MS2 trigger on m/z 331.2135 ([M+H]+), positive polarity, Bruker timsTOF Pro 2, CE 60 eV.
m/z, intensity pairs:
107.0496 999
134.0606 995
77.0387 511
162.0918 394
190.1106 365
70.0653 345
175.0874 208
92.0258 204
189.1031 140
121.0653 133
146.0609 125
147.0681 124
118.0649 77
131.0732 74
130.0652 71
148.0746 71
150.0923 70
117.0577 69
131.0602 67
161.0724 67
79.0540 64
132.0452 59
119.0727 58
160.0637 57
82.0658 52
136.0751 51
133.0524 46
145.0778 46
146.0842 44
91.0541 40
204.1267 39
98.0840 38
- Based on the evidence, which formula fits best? C18H26N4O2
- Which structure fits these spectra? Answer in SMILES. COc1cccc(N2CCN(Cc3noc(CC(C)C)n3)CC2)c1
- What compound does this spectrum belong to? 1-(3-methoxyphenyl)-4-{[5-(2-methylpropyl)-1,2,4-oxadiazol-3-yl]methyl}piperazine
